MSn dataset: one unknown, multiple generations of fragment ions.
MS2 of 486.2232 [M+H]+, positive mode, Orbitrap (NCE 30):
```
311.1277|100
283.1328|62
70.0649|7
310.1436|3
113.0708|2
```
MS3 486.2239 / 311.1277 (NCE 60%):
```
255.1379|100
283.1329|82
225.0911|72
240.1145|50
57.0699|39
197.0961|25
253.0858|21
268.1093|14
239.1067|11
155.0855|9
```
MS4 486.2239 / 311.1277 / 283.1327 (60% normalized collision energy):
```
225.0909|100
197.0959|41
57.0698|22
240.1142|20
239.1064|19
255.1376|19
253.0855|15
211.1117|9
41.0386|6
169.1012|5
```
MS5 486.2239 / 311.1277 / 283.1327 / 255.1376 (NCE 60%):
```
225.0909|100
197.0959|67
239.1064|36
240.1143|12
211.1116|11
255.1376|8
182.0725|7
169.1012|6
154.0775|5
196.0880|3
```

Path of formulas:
C25H32N3O7+, minus C6H13N3O3 gives C19H19O4+, minus CO gives C18H19O3+, minus CO gives C17H19O2+
Formula:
C25H31N3O7
Based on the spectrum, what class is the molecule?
Phenylpropanoids and polyketides > Coumarins and derivatives
Identify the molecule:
EiM07-29236
SMILES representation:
Cc1c(CC(=O)NC(CCCNC(N)=O)C(=O)O)c(=O)oc2c(C)c3occ(C(C)(C)C)c3cc12
